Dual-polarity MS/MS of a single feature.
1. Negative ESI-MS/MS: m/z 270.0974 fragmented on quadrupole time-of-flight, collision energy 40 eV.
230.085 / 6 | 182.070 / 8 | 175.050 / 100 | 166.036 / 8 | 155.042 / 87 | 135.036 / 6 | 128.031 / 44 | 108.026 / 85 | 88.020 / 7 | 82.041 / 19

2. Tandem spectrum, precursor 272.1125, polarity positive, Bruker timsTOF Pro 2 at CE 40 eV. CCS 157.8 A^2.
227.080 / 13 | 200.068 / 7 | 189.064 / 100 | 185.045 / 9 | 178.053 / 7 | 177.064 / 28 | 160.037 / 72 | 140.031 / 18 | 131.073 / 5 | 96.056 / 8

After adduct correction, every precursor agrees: 271.1047 from 270.0974 as [M-H]-; 271.1052 from 272.1125 as [M+H]+.
1. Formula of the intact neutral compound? C11H12F3N5
2. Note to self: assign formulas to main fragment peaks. from the [M+H]+ precursor, 189.064 C8H8F3N2+, 185.045 C9H6F3N+, 177.064 C7H8F3N2+, 160.037 C7H5F3N+, 140.031 C7H4F2N+
3. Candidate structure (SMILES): Cc1cc(C(F)(F)F)cnc1NCCc1c[nH]nn1
